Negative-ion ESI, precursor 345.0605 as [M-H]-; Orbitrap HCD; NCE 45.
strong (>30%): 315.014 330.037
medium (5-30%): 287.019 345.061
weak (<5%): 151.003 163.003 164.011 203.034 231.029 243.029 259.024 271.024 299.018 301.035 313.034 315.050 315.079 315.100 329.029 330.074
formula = C17H14O8
groups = phenol; methoxy; benzene ring
name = Syringetin
smiles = COc1cc(-c2oc3cc(O)cc(O)c3c(=O)c2O)cc(OC)c1O
reported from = Pinus halepensis, Pinus brutia
